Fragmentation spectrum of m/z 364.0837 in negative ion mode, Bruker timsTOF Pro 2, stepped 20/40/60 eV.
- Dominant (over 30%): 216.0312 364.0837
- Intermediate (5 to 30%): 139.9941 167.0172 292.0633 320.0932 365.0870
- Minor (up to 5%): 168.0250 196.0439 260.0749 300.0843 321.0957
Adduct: [M-H]-
Formula: C15H18F3NO4S
Fragments: 320.0932 C14H17F3NO2S-, 292.0633 C12H13F3NO2S-, 216.0312 C6H9F3NO2S-, 167.0172 C8H7O2S-, 139.9941 C6H4O2S-
Smiles: O=C(O)CCc1ccc(S(=O)(=O)N2CCCC(C(F)(F)F)C2)cc1
Name: 3-(4-{[3-(trifluoromethyl)piperidin-1-yl]sulfonyl}phenyl)propanoic acid
